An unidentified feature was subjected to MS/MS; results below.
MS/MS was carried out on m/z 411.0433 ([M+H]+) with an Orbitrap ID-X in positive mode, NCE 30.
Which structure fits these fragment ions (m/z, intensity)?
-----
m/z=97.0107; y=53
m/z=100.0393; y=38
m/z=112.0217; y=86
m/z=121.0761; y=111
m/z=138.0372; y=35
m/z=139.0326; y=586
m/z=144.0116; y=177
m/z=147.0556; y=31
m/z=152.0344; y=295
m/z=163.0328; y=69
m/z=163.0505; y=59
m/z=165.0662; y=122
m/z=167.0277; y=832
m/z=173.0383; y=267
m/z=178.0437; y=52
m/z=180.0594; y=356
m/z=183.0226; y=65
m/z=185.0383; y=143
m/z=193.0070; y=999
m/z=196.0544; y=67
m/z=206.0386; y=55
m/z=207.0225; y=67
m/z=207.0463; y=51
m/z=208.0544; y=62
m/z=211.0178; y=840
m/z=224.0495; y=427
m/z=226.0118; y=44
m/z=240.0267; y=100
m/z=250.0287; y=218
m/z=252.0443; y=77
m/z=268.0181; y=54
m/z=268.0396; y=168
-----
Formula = C15H14N4O6S2
Smiles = Nc1nc(C(=CCC(=O)O)C(=O)NC2C(=O)N3C(C(=O)O)=CCSC23)cs1
Name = ceftibuten
